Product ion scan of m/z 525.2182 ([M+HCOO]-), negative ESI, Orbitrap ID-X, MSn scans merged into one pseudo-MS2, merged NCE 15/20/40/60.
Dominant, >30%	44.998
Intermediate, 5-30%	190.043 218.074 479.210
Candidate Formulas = C26H32N4O3S (+1.0 ppm), C21H41ClF3O2PS (-1.2 ppm), C29H28F4N2 (+2.4 ppm), C33H33ClO (-4.2 ppm); 121 CHNOPSFCl formulas within 5 ppm
Formula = C26H32N4O3S
Smiles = COc1cc(CNC(=O)C2CCN(c3nc(C4CCC4)nc4csc(C)c34)CC2)cc(OC)c1
Name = 1-{2-CYCLOBUTYL-5-METHYLTHIENO[3,4-D]PYRIMIDIN-4-YL}-N-[(3,5-DIMETHOXYPHENYL)METHYL]PIPERIDINE-4-CARBOXAMIDE
